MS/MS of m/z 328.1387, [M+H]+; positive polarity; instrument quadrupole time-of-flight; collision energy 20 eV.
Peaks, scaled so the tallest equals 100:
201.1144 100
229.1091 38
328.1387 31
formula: C14H16F3N5O
smiles: Cc1nnc(N2CCCC2C(=O)NCC(F)(F)F)c(C#N)c1C
